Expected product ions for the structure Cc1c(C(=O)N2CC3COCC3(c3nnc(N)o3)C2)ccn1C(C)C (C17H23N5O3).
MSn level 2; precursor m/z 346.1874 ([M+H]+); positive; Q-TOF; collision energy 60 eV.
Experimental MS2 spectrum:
++ (5-30%): 80.0502 [C5H6N+] 150.0921 [C9H12NO+]
+++ (above 30% of base peak): 108.0451 [C6H6NO+]
Collision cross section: 182.9
